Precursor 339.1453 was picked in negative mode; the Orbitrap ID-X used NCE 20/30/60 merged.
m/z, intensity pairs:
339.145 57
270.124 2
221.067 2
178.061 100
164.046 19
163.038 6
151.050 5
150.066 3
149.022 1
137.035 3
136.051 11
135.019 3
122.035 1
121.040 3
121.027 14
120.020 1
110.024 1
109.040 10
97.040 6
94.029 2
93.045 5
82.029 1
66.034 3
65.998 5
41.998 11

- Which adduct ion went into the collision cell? [M-H]-
- Anyone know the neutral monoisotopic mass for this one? 340.1535
- Proposed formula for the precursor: C18H19N4O3-
- Fragment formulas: 178.061 C8H8N3O2-, 164.046 C7H6N3O2-, 136.051 C6H6N3O-, 121.027 C5H3N3O-, 41.998 CNO-
- Can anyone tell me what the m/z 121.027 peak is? C5H3N3O-
- Going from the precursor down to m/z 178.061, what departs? C10H11NO
- Key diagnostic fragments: 41.998 = cyanate
- Deduce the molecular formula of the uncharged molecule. C18H20N4O3
- Ring/double-bond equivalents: 11
- Which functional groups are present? amide; benzene ring; pyrimidine
- So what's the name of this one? 2-{3,6-DIMETHYL-4-OXO-4H,5H-[1,2]OXAZOLO[5,4-D]PYRIMIDIN-5-YL}-N-[2-(4-METHYLPHENYL)ETHYL]ACETAMIDE
- In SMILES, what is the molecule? Cc1ccc(CCNC(=O)Cn2c(C)nc3onc(C)c3c2=O)cc1
